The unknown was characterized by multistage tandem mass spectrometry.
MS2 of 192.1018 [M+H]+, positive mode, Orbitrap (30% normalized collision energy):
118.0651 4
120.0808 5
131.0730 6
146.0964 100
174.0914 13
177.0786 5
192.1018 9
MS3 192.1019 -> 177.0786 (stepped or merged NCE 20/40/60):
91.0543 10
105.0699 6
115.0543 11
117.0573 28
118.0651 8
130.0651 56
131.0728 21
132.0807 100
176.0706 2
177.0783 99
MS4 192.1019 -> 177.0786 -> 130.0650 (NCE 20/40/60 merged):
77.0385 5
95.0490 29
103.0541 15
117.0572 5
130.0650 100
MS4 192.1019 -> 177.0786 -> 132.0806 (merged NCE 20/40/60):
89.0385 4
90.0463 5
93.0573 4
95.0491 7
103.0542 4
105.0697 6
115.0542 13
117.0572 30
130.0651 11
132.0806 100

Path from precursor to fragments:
C11H14NO2+ -(CH3)-> C10H11NO2+ -(CH3O2)-> C9H8N+
C11H14NO2+ -(CH3)-> C10H11NO2+ -(CHO2)-> C9H10N+
Q: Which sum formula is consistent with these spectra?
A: C11H13NO2
Q: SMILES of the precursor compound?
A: CN1CC(C(=O)O)Cc2ccccc21
